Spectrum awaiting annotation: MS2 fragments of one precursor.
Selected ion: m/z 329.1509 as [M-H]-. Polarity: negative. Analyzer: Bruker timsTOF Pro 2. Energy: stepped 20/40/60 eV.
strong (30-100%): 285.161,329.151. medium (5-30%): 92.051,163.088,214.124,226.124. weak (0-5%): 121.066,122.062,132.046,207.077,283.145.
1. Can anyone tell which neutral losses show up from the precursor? CO2 (carbon dioxide) to 285.161
2. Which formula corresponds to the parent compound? C18H22N2O4
3. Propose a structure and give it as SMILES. CC(NC(=O)c1ccc(NC(=O)CC2=CCCCC2)cc1)C(=O)O
4. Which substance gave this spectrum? 2-({4-[2-(cyclohex-1-en-1-yl)acetamido]phenyl}formamido)propanoic acid
